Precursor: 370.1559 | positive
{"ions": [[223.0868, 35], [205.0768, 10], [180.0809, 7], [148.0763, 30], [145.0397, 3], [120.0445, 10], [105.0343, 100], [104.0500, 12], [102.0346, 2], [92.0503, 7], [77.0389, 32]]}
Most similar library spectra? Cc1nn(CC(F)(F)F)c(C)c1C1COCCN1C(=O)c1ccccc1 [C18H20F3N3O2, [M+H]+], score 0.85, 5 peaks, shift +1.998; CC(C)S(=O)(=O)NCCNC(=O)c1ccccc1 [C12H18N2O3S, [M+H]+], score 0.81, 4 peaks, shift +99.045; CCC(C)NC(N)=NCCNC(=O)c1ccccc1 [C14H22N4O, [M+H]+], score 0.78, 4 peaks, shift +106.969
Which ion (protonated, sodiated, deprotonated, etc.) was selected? [M+H-H2O]+
Which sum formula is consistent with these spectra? C23H21N3O3
Exercise: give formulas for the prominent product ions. 223.0868 C14H11N2O+, 148.0763 C9H10NO+, 105.0343 C7H5O+, 104.0500 C7H6N+, 77.0389 C6H5+
Are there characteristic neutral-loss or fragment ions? 105.0343 = benzoyl; 77.0389 = phenyl
Ring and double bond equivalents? 15
Structure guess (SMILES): O=C(NCCNC(=O)c1ccccc1NC(=O)c1ccccc1)c1ccccc1
Instrument: Bruker timsTOF Pro 2
CE: 60 eV
Collision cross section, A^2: 181.2
